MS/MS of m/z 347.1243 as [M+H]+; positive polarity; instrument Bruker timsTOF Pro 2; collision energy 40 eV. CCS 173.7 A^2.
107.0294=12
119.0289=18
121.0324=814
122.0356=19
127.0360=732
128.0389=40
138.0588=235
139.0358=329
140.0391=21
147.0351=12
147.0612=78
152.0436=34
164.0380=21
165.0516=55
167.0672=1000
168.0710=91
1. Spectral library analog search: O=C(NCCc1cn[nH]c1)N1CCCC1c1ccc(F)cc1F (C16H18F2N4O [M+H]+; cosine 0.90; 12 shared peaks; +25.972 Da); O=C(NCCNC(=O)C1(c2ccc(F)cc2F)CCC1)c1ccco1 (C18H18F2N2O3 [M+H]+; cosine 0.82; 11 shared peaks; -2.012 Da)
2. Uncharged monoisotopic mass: 346.1163
3. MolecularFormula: C15H20F2N2O3S
4. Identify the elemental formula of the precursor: C15H21F2N2O3S+
5. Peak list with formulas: 167.0672 C10H9F2+, 139.0358 C8H5F2+, 138.0588 C4H12NO2S+, 127.0360 C7H5F2+, 121.0324 C4H9O2S+
6. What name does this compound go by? 1-[1-(2,4-difluorophenyl)cyclobutyl]-3-(3-methanesulfonylpropyl)urea
7. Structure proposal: CS(=O)(=O)CCCNC(=O)NC1(c2ccc(F)cc2F)CCC1
